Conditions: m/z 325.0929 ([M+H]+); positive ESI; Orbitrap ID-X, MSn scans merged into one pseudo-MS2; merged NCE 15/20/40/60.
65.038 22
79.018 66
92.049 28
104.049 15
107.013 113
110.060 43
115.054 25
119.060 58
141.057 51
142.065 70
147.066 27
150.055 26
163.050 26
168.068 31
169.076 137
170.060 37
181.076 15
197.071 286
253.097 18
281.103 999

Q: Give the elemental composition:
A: C16H12N4O4
Q: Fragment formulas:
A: 281.103 C15H13N4O2+, 107.013 C6H3O2+, 79.018 C5H3O+
Q: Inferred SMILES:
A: O=C(O)c1nnn(-c2ccc3c(c2)OCCO3)c1-c1ccccn1
Q: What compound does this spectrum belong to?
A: 1-(2,3-DIHYDRO-1,4-BENZODIOXIN-6-YL)-5-(PYRIDIN-2-YL)-1H-1,2,3-TRIAZOLE-4-CARBOXYLIC ACID
